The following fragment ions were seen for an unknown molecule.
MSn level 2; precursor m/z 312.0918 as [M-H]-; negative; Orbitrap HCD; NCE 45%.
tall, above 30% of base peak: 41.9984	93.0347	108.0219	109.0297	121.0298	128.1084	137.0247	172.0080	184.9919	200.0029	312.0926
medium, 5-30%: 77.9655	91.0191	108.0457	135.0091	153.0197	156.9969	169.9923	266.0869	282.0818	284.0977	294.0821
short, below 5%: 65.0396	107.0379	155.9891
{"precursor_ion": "C14H18NO5S-", "fragments": "200.0029 C7H6NO4S-, 121.0298 C7H5O2-, 41.9984 CNO-", "formula": "C14H19NO5S", "rdbe": "6", "smiles": "CC(C)C(C)CC(=O)NS(=O)(=O)c1ccc2c(c1)OCO2"}
